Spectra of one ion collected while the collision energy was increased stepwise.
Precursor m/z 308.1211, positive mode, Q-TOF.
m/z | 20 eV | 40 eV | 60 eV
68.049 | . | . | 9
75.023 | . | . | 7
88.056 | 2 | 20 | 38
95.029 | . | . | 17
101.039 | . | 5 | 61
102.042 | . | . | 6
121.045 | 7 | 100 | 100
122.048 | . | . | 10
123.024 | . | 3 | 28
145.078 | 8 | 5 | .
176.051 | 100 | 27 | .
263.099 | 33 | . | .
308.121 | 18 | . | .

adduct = [M+H]+
fragments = 263.099 C14H13F2N2O+, 176.051 C10H7FNO+, 95.029 C6H4F+, 88.056 C4H7FN+
formula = C15H15F2N3O2
smiles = NC(=O)C1CC(F)CN1Cc1ncc(-c2cccc(F)c2)o1
